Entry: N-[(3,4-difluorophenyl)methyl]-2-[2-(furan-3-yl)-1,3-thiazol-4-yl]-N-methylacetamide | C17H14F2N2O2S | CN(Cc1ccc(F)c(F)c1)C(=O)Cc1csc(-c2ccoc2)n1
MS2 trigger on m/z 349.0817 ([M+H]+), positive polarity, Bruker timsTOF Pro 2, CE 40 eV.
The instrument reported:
70.996  2;
101.020  2;
127.036  100 [C7H5F2+];
164.017  59;
197.024  5;
290.045  7
